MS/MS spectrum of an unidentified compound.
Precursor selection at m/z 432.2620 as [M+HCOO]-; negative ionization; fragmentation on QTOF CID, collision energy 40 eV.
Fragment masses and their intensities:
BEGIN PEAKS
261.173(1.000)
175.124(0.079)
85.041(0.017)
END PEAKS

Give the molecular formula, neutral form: C21H33N5O2. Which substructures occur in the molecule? amide; urea; pyridine; piperidine. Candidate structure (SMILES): CC1CCCN(c2cc(C(=O)NCCNC(=O)NC3CCCCC3)ccn2)C1.
